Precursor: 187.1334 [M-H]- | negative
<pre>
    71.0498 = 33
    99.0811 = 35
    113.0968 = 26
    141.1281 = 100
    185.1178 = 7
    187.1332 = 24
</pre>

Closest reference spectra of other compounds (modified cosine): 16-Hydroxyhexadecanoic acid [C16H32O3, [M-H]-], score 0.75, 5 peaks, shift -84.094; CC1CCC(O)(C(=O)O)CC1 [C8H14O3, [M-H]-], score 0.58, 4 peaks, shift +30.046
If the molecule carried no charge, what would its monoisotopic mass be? 188.1412
Neutral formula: C10H20O3
Give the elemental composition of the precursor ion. C10H19O3-
Can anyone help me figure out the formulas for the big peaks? 141.1281 C9H17O-, 113.0968 C7H13O-, 99.0811 C6H11O-, 71.0498 C4H7O-
Identify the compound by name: 5-hydroxydecanoic acid
Enter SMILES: CCCCCC(O)CCCC(=O)O
Instrument: Orbitrap ID-X
Energy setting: 30% (normalized)
